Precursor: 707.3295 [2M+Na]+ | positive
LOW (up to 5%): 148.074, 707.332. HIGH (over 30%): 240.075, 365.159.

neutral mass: 342.1692
formula: C18H22N4O3
precursor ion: C36H44N8NaO6+
fragments: 365.159 C18H22N4NaO3+; 240.075 C11H11N3NaO2+
smiles: Cc1ccc(-n2nnc(C(=O)N(CC(C)C(=O)O)C3CC3)c2C)cc1
instrument: Bruker timsTOF Pro 2
collision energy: stepped 20/40/60 eV
ccs: 265.4
